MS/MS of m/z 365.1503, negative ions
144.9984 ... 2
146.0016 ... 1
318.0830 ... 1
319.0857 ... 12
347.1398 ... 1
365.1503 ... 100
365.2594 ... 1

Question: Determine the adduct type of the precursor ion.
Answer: [M-H]-
Question: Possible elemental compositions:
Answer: C13H23F5N2O4 (-0.6 ppm), C21H22N2O4 (-1.0 ppm), C13H27Cl2F3N4 (+3.0 ppm), C14H28ClN4O3P (-3.2 ppm); 42 CHNOPSFCl formulas within 5 ppm
Question: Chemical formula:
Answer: C21H22N2O4
Question: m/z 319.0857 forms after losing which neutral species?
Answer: C2H8N
Question: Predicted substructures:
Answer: amide; benzene ring; morpholine
Question: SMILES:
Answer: Cc1c(NC(=O)c2ccc3c(c2)CCO3)cccc1C(=O)N1CCOCC1
Question: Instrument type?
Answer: Orbitrap ID-X
Question: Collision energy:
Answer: NCE 20
